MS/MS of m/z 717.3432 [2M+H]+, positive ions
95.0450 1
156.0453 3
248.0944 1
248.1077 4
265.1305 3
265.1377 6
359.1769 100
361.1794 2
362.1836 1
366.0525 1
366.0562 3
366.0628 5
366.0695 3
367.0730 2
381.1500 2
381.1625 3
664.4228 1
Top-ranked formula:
C20H23FN2O3
Compute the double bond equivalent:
10
Deduced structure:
O=C(NC1CC2(CCN(C(=O)c3cc(O)ccc3F)C2)C1)C1CC12CC2
What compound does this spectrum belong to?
N-[6-(2-fluoro-5-hydroxybenzoyl)-6-azaspiro[3.4]octan-2-yl]spiro[2.2]pentane-1-carboxamide
MS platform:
Bruker timsTOF Pro 2
Energy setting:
40 eV
CCS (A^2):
269.8
